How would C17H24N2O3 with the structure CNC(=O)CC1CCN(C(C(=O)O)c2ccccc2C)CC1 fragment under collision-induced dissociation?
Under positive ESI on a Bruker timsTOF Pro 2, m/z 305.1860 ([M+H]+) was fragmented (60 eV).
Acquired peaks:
77.0397=1000 C6H5+
79.0554=106 C6H7+
80.0500=58 C5H6N+
82.0660=665 C5H8N+
83.0502=41 C5H7O+
91.0552=899 C7H7+
93.0705=781 C7H9+
103.0551=975 C8H7+
105.0708=37 C8H9+
121.0654=241 C8H9O+
126.0922=158 C7H12NO+
140.1079=59 C8H14NO+
